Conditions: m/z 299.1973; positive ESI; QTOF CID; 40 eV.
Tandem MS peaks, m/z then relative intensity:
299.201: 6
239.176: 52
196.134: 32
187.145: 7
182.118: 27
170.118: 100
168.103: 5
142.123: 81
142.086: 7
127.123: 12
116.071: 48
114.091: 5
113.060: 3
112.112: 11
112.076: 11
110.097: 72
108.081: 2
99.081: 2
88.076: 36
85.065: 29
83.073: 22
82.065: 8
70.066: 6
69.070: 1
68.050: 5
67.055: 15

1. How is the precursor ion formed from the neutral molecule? [M+H]+
2. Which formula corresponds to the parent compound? C15H26N2O4
3. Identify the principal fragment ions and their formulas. 170.118 C9H16NO2+, 142.123 C8H16NO+, 110.097 C7H12N+
4. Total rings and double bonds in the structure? 4
5. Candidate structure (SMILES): COC(=O)C(C)N1CCC(NC(=O)C2CCOCC2)CC1
